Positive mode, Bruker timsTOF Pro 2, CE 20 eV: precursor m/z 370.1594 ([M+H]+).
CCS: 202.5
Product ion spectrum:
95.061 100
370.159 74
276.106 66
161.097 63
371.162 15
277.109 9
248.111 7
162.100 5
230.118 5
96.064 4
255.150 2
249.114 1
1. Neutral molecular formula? C20H23N3O2S
2. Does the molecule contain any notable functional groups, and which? amide; thioether; benzene ring; pyridine
3. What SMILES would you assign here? CC(C)(C)c1ccc(C(=O)N2CSCC2C(=O)Nc2ccncc2)cc1
